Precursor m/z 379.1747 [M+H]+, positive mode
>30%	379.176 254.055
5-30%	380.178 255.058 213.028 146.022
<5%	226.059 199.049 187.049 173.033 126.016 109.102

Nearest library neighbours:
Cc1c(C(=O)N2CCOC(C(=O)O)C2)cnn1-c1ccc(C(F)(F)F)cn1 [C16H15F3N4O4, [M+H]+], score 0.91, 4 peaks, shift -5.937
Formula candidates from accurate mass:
C19H21F3N4O (+1.8 ppm), C15H26F4O6 (+2.3 ppm), C14H22N10OS (-6.5 ppm), C11H23FN10O2S (-9.5 ppm); 87 CHNOPSFCl formulas within 10 ppm
Chemical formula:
C19H21F3N4O
Exercise: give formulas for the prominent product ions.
254.055 C11H7F3N3O+, 146.022 C6H3F3N+
Identify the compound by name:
7-methyl-6-{5-methyl-1-[5-(trifluoromethyl)pyridin-2-yl]-1H-pyrazole-4-carbonyl}-6-azaspiro[3.4]octane
Identify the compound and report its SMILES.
Cc1c(C(=O)N2CC3(CCC3)CC2C)cnn1-c1ccc(C(F)(F)F)cn1
Instrument:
Bruker timsTOF Pro 2
Energy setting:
stepped 20/40/60 eV
CCS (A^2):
191.4
